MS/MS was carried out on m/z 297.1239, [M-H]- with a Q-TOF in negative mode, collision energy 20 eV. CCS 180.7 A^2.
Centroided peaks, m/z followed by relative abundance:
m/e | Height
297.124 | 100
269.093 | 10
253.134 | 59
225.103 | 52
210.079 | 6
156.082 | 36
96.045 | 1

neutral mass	298.1317
precursor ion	C17H17N2O3-
fragments	269.093 C15H13N2O3-, 253.134 C16H17N2O-, 225.103 C14H13N2O-, 210.079 C13H10N2O-, 156.082 C11H10N-
formula	C17H18N2O3
rdbe	10
smiles	c1(C)ccc2cc(C(=O)NC3(C(=O)O)CCC3)c(C)nc2c1
